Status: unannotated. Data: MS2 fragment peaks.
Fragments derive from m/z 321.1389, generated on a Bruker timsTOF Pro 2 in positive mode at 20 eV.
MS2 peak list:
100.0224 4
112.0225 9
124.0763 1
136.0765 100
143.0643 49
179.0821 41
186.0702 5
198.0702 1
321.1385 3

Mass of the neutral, [M+H]+ basis: 321.1389 - 1.0073 = 320.1316 Da
At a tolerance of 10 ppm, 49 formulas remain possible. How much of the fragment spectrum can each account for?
C15H20N4O2S +2.9 ppm, 100%
C10H21ClN8S +5.6 ppm, 100%
C17H18F2N2O2 -6.3 ppm, 100%
C12H18F2N4O4 +6.3 ppm, 100%
C10H18F2N8S -8.4 ppm, 100%
The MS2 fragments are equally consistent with C15H20N4O2S and with C10H21ClN8S; C15H20N4O2S is the formula (+2.9 ppm, RDBE 8).
Peak-by-peak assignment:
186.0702 C7H12N3OS+, loss of C8H9NO
179.0821 C9H11N2O2+, loss of C6H10N2S
143.0643 C6H11N2S+, loss of C9H10N2O2
136.0765 C8H10NO+, loss of C7H11N3OS
112.0225 C5H6NS+, loss of C10H15N3O2
100.0224 C4H6NS+, loss of C11H15N3O2
These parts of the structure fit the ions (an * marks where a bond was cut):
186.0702 *NC(=O)N(C)Cc1cnc(C)s1
179.0821 *C(=O)NCc1c(C)cc(C)[nH]c1=O
143.0643 *N(C)Cc1cnc(C)s1
136.0765 *Cc1c(C)cc(C)[nH]c1=O
Best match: Cc1cc(C)c(CNC(=O)N(C)Cc2cnc(C)s2)c(=O)[nH]1 [C15H20N4O2S]
